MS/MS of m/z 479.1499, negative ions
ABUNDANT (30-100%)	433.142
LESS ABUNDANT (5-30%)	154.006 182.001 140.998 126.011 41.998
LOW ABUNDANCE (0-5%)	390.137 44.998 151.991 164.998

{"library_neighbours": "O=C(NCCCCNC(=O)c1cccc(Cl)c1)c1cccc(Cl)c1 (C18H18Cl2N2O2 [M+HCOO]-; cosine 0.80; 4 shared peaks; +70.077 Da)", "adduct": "[M+HCOO]-", "candidate_formulas": "C21H24ClFN4O3 (-0.9 ppm), C14H24ClFN10OS (-2.5 ppm), C13H21F2N10O3P (+3.0 ppm), C15H28F2N2O8S (-4.0 ppm); 108 CHNOPSFCl formulas within 5 ppm", "formula": "C21H24ClFN4O3", "fragments": "390.137 C20H22ClFN3O2-; 126.011 C6H5ClN-; 41.998 CNO-", "diagnostic_ions": "41.998 = cyanate", "rdbe": "11", "class": "Benzene and substituted derivatives / N-phenylureas", "smiles": "CC1CN(Cc2ccc(F)cc2)CCN1C(=O)COc1ccc(Cl)cc1NC(N)=O", "instrument": "Orbitrap ID-X, MSn scans merged into one pseudo-MS2", "collision_energy": "merged NCE 15/20/40/60"}
